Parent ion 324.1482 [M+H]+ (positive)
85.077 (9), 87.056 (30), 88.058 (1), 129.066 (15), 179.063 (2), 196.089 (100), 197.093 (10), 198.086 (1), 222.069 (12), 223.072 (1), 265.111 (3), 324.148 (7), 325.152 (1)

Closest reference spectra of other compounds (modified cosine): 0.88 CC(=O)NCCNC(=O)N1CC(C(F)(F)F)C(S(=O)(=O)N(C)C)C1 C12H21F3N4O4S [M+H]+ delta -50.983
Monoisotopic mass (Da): 323.1401
Formula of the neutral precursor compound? C16H22ClN3O2
Product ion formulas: 222.069 C12H13ClNO+; 196.089 C11H15ClN+; 129.066 C5H9N2O2+; 87.056 C3H7N2O+; 85.077 C4H9N2+
Please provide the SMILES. CC(=O)NCCNC(=O)N1CCC(c2ccc(Cl)cc2)CC1
Instrument: Bruker timsTOF Pro 2
CE: 20 eV
Collision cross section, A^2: 184.8
